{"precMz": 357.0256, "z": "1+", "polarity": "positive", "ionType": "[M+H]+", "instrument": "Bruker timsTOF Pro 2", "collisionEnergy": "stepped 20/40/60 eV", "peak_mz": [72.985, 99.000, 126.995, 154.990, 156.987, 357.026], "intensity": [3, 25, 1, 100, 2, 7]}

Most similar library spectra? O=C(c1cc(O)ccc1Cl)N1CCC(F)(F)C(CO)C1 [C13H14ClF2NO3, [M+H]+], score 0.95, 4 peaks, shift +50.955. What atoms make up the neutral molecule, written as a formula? C15H8ClF3N2O3. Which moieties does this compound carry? phenol, benzene ring, trifluoromethyl, aryl chloride. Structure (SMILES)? Oc1c(Cl)cccc1-c1nc(-c2ccccc2OC(F)(F)F)no1.
